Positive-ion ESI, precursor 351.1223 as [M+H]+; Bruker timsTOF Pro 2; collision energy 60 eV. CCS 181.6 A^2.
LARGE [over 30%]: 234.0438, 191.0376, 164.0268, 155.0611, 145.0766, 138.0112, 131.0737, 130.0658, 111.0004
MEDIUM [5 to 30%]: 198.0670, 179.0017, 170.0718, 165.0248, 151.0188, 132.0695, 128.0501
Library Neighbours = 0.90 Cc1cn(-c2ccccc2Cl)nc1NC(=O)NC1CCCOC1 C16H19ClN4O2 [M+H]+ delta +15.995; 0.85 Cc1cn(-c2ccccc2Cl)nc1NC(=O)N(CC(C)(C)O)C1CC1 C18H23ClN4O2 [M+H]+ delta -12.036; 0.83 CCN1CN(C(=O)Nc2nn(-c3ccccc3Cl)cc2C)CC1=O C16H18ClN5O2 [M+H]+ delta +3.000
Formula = C16H19ClN4O3
Fragments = 234.0438 C11H9ClN3O+, 191.0376 C10H8ClN2+, 155.0611 C10H7N2+
Rdbe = 9
Smiles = C1COCC1(CO)NC(=O)Nc1nn(-c2ccccc2Cl)cc1C
Name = 3-[1-(2-chlorophenyl)-4-methyl-1H-pyrazol-3-yl]-1-[3-(hydroxymethyl)oxolan-3-yl]urea
